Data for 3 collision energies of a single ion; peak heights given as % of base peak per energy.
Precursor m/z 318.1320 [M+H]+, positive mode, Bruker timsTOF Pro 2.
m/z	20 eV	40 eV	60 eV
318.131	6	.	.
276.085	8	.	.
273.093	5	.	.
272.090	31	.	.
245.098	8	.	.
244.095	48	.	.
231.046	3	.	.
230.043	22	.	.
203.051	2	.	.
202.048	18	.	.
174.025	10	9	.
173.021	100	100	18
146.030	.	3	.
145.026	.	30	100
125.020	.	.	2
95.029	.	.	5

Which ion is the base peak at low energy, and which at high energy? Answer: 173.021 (C8H4F3O+) and 145.026 (C7H4F3+), respectively.
{"fragments": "272.090 C13H13F3NO2+; 244.095 C12H13F3NO+; 230.043 C10H7F3NO2+; 202.048 C9H7F3NO+; 173.021 C8H4F3O+; 145.026 C7H4F3+", "formula": "C15H18F3NO3", "smiles": "CCOC(=O)CN(C(=O)c1ccc(C(F)(F)F)cc1)C(C)C"}
